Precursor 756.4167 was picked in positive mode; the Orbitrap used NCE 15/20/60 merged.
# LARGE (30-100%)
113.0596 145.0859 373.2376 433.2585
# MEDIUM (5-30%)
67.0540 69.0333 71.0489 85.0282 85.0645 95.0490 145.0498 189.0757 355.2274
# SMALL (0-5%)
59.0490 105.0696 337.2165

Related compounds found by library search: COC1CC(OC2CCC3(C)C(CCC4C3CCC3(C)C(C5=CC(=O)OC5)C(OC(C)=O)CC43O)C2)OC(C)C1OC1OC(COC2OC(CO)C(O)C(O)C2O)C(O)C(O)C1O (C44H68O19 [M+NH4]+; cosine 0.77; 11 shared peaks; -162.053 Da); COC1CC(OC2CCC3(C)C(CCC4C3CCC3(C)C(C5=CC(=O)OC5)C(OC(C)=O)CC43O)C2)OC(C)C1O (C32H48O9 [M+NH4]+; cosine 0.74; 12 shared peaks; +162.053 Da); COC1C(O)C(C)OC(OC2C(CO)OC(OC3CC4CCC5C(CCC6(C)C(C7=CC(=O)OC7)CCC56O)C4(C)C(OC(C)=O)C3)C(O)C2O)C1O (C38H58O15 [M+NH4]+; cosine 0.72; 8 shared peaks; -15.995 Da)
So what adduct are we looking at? [M+NH4]+
Neutral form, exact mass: 738.3827
What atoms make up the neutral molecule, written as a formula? C38H58O14
Parent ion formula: C38H62NO14+
Determine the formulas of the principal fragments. 433.2585 C25H37O6+; 373.2376 C23H33O4+; 113.0596 C6H9O2+
Unsaturation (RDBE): 10
Is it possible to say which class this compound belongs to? Steroid lactones
Functional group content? ester; lactone; alcohol; methoxy; glycoside; steroid-type tetracycle
Putative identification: Urechitoxin
Any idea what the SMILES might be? COC1CC(OC2CCC3(C)C(CCC4C3CCC3(C)C(C5=CC(=O)OC5)C(OC(C)=O)CC43O)C2)OC(C)C1OC1OC(CO)C(O)C(O)C1O
